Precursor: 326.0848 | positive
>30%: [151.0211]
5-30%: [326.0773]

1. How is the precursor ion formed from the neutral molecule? [M+H]+
2. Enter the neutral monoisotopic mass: 325.0773
3. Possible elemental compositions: C18H15NO3S (+0.8 ppm), C10H11N7O6 (+1.4 ppm), C19H8FN5 (+3.5 ppm), C8H16FN7O2S2 (-4.8 ppm); 35 CHNOPSFCl formulas within 5 ppm
4. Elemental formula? C18H15NO3S
5. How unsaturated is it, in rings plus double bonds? 12
6. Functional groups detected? ester, thioether, benzene ring
7. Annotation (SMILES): CSc1ccccc1C(=O)OCc1cc(-c2ccccc2)on1
8. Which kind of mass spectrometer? Orbitrap ID-X
9. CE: 20% (normalized)
